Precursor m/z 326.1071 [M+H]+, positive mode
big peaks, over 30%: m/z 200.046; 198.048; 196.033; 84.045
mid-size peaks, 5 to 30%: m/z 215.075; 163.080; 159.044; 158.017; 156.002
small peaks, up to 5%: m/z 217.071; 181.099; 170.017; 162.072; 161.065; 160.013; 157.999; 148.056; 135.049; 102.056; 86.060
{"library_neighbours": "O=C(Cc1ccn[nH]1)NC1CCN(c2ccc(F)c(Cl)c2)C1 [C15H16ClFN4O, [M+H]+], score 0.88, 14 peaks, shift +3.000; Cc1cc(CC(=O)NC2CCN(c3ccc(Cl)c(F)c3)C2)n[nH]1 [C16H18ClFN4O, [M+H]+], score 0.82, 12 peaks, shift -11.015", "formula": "C15H17ClFN3O2", "fragments": "215.075 C10H13ClFN2+; 198.048 C10H10ClFN+; 196.033 C10H8ClFN+; 156.002 C7H4ClFN+; 84.045 C4H6NO+", "smiles": "O=C1CCC(C(=O)NC2CCN(c3ccc(Cl)c(F)c3)C2)N1", "instrument": "Bruker timsTOF Pro 2", "collision_energy": "40 eV", "ccs": "178.7"}
